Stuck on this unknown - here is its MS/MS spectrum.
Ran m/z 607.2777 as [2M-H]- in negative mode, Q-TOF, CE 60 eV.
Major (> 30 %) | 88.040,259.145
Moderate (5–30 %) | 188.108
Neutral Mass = 304.1423
Precursor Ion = C32H39N4O8-
Fragments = 259.145 C15H19N2O2-; 188.108 C12H14NO-; 88.040 C3H6NO2-
Formula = C16H20N2O4
Rdbe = 8
Groups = carboxylic acid; amide; lactam; benzene ring
Smiles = Cc1ccc(N2CCC(C(=O)N(C)CC(=O)O)C2=O)cc1C
Name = 2-{1-[1-(3,4-dimethylphenyl)-2-oxopyrrolidin-3-yl]-N-methylformamido}acetic acid
